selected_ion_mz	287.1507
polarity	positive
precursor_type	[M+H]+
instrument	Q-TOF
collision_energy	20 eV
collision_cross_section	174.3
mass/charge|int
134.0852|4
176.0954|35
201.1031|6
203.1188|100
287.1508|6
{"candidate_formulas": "C8H18N10S (-0.8 ppm), C15H18N4O2 (+1.6 ppm), C7H23ClN8S (-7.2 ppm); 23 CHNOPSFCl formulas within 10 ppm", "formula": "C15H18N4O2", "precursor_ion": "C15H19N4O2+", "smiles": "CC(=O)N1CCc2cc(NC(C)c3nc(C)no3)ccc21"}
